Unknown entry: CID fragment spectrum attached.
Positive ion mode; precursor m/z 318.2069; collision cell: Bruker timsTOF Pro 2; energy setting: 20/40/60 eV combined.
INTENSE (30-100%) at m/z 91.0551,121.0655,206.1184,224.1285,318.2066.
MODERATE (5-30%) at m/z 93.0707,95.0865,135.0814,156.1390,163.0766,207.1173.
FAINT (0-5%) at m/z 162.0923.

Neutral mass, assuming [M+H]+: 318.2069 - 1.0073 = 317.1996 Da.
Accurate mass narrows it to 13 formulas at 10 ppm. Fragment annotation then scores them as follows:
C12H27N7OS -0.5 ppm, 99%
C19H27NO3 +1.7 ppm, 96%
C13H28N5O2P +4.9 ppm, 70%
C12H24FN7O2 +6.5 ppm, 66%
Tied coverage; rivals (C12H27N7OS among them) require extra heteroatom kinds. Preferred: C19H27NO3, +1.7 ppm, RDBE 7.
Breaking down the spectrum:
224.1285 C12H18NO3+, loss of C7H10
206.1184 C12H16NO2+, loss of C7H12O
156.1390 C9H18NO+, loss of C10H10O2
121.0655 C8H9O+, loss of C11H19NO2
91.0551 C7H7+, loss of C12H21NO3; benzyl/tropylium
Verdict: COc1ccccc1CCC(=O)N1CCOCC12CCCCC2 (formula C19H27NO3).
